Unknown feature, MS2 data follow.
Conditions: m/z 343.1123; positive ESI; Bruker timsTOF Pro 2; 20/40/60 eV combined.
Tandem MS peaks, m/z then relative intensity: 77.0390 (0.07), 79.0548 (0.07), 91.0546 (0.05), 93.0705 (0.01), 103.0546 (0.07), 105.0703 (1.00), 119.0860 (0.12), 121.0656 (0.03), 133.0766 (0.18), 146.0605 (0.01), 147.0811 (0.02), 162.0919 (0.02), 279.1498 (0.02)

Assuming [M+H]+, subtracting the adduct gives 343.1123 - 1.0073 = 342.1050 Da for the neutral.
87 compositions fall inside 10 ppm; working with C18H18N2O3S (+3.5 ppm; RDBE 11).
Sub-formulas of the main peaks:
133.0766 C8H9N2+, loss of C10H10O3S
105.0703 C8H9+, loss of C10H10N2O3S
103.0546 C8H7+, loss of C10H12N2O3S
91.0546 C7H7+, loss of C11H12N2O3S; benzyl/tropylium
79.0548 C6H7+, loss of C12H12N2O3S
77.0390 C6H5+, loss of C12H14N2O3S; phenyl
Answer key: 3-(3-methylphenyl)-5-{[(3-methylphenyl)methanesulfonyl]methyl}-1,2,4-oxadiazole (C18H18N2O3S); SMILES Cc1cccc(CS(=O)(=O)Cc2nc(-c3cccc(C)c3)no2)c1
